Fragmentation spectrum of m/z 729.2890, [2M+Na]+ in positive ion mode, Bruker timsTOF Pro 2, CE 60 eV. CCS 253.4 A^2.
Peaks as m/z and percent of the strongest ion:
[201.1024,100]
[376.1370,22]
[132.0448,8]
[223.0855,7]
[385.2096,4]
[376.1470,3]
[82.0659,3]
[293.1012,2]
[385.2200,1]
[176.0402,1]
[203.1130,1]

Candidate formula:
C18H19N5O3
What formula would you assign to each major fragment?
201.1024 C12H13N2O+, 132.0448 C8H6NO+, 82.0659 C5H8N+
Suggested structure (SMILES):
O=C(NC1CC1)c1noc(C2CCCN2Cc2nc3ccccc3o2)n1
